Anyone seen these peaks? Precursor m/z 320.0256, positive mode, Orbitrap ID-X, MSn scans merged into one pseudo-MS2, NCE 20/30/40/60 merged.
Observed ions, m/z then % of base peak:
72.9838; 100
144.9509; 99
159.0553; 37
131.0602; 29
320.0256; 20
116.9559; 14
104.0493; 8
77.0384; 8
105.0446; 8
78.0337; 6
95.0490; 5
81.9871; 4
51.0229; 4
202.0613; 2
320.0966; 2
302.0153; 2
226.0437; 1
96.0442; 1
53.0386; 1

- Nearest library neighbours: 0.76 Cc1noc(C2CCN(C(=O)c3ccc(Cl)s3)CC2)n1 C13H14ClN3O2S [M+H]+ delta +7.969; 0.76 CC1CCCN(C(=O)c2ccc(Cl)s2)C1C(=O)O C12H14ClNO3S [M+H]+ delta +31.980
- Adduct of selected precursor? [M+H]+
- Possible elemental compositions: C14H10ClN3O2S (+0.3 ppm), C7H9F4N5OS2 (-0.4 ppm), C10H11FN3O4PS (-2.7 ppm), C9H5ClF3N7O (-4.1 ppm), C10H8F6NO2P (-4.3 ppm); 41 CHNOPSFCl formulas within 5 ppm
- Candidate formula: C14H10ClN3O2S
- Write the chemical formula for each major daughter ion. 159.0553 C9H7N2O+, 144.9509 C5H2ClOS+, 131.0602 C8H7N2+, 116.9559 C4H2ClS+, 81.9871 C4H2S+, 78.0337 C5H4N+, 51.0229 C4H3+
- Connectivity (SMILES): O=C(NCc1nccnc1-c1ccoc1)c1ccc(Cl)s1
- Name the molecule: 5-chloro-N-{[3-(furan-3-yl)pyrazin-2-yl]methyl}thiophene-2-carboxamide
